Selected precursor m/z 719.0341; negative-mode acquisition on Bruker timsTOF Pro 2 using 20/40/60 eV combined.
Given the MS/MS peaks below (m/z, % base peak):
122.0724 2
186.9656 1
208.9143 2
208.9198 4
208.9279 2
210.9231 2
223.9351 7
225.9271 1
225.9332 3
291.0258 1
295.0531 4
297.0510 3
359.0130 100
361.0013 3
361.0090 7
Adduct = [2M-H]-
Neutral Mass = 360.0215
Formula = C13H14Cl2N4O2S
Precursor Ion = C26H27Cl4N8O4S2-
Fragments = 223.9351 C6H4Cl2NO2S-
Rdbe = 8
Smiles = Clc1cc(Cl)cc(S(=O)(=O)N2CCCC(c3nnc[nH]3)C2)c1
